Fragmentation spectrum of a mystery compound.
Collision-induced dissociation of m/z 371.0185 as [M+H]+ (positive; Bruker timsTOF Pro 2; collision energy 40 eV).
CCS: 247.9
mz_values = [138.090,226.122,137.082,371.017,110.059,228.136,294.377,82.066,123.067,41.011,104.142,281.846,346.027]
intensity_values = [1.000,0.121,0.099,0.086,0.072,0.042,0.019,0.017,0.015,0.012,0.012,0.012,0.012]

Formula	C13H15BrN4O2S
Smiles	Cc1cccc(S(=O)(=O)Nc2nc3n(n2)CCCC3)c1Br
